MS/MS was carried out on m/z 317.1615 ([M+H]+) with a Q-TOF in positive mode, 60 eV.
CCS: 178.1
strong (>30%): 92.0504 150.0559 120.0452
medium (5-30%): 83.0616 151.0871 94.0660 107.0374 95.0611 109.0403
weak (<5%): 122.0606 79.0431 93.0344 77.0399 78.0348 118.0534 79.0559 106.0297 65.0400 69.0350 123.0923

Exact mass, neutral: 316.1535
Composition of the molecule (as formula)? C16H20N4O3
In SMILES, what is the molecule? COc1nc(C)ccc1C(=O)NC1CCOC1c1ccnn1C
